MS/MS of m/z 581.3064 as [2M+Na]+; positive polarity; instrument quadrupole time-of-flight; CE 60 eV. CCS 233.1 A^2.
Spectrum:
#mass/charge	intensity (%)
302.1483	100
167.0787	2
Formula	C14H21N3O3
Fragments	302.1483 C14H21N3NaO3+
Groups	amide, methoxy, pyrrolidine
Smiles	N1(C(=O)c2cccn2C(C)C)CC(OC)CC1C(N)=O
Name	(2S,4S)-4-methoxy-1-[1-(propan-2-yl)-1H-pyrrole-2-carbonyl]pyrrolidine-2-carboxamide
